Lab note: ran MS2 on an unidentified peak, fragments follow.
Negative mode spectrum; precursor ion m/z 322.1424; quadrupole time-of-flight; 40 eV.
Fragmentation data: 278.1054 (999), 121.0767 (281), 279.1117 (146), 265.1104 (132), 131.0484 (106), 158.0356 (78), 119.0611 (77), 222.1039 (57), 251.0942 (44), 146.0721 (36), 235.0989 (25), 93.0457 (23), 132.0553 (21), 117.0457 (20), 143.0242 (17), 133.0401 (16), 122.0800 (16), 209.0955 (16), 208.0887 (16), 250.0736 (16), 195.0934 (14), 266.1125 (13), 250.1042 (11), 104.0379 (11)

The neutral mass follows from [M-H]- as 322.1424 + 1.0073 = 323.1497 Da.
Elemental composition C16H17N7O (+0.7 ppm, RDBE 12), picked from 34 formulas within 10 ppm.
MS2 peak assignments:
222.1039 C14H12N3-, loss of C2H4N4O
146.0721 C8H8N3-, loss of C8H8N4O
121.0767 C7H9N2-, loss of C9H7N5O
119.0611 C7H7N2-, loss of C9H9N5O
Here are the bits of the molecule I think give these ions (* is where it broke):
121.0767 *c1[nH]nc2c1CCCC2
119.0611 *c1[nH]nc2c1CCCC2
It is N-[3-(1-methyl-1H-1,2,3,4-tetrazol-5-yl)phenyl]-4,5,6,7-tetrahydro-2H-indazole-3-carboxamide, C16H17N7O; SMILES string Cn1nnnc1-c1cccc(NC(=O)c2[nH]nc3c2CCCC3)c1.
